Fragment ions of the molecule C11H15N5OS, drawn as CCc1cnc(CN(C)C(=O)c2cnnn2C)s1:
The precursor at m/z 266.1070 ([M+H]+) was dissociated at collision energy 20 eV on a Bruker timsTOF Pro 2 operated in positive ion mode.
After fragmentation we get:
strong (>30%): 126.0378 [C6H8NS+]
medium (5-30%): 266.1073 [C11H16N5OS+] 238.1017 99.0268
weak (<5%): 167.0640 [C8H11N2S+] 157.0799 [C7H13N2S+] 114.0377 [C5H8NS+] 82.0293
CCS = 161.8
